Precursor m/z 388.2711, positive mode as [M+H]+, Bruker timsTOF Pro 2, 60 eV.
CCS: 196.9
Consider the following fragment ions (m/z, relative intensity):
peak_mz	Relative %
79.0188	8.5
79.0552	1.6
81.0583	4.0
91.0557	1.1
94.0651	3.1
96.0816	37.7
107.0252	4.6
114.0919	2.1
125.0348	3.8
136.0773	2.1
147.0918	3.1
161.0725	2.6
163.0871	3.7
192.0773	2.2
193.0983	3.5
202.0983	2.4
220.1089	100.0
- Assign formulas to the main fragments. 220.1089 C11H14N3O2+, 96.0816 C6H10N+, 79.0188 C5H3O+
- Which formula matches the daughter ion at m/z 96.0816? C6H10N+
- Neutral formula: C21H33N5O2
- Elucidated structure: O=C(c1cc2n(n1)CC1(CCNCC1)OC2)N1CCC(C2CCCNC2)CC1
- Best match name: 2'-{[3,4'-bipiperidine]-1'-carbonyl}-4',7'-dihydrospiro[piperidine-4,6'-pyrazolo[3,2-c][1,4]oxazine]
